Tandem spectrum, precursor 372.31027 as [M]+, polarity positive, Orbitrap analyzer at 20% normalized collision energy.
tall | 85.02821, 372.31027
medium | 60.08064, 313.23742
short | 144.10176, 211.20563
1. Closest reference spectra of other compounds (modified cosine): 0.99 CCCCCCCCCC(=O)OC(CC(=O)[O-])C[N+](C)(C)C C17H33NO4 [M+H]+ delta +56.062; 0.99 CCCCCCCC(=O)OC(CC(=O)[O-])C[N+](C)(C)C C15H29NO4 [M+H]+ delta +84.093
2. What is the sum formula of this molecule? C21H42NO4+
3. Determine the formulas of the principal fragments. 313.23742 C18H33O4+, 211.20563 C14H27O+, 85.02821 C4H5O2+, 60.08064 C3H10N+
4. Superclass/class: Organic nitrogen compounds > Organonitrogen compounds > Quaternary ammonium salts
5. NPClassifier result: Fatty acids; Fatty esters
6. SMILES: CCCCCCCCCCCCCC(=O)OC(CC(=O)O)C[N+](C)(C)C
7. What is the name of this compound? Tetradecanoylcarnitine
8. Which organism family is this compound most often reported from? Hominidae
